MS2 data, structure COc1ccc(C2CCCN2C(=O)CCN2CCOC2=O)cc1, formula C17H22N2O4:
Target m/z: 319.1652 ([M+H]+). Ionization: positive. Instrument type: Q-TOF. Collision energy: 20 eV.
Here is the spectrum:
over 30%: 142.051 [C6H8NO3+]
5 to 30%: 100.040 [C4H6NO2+], 161.097 [C11H13O+], 211.108 [C10H15N2O3+], 319.166 [C17H23N2O4+]
